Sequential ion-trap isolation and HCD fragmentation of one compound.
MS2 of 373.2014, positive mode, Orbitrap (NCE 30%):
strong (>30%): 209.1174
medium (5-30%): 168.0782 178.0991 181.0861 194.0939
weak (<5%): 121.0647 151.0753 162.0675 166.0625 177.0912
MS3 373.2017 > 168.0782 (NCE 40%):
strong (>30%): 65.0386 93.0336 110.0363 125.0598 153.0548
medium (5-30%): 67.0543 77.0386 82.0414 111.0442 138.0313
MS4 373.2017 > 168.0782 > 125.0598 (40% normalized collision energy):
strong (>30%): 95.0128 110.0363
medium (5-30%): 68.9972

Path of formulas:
C22H29O5+ -(C13H17O2)-> C9H12O3+ -(C2H3O)-> C7H9O2+
1. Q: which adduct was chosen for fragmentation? [M+H]+
2. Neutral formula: C22H28O5
3. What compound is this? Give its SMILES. COc1cc(CC(C)Oc2ccc(CC=C)cc2OC)cc(OC)c1OC
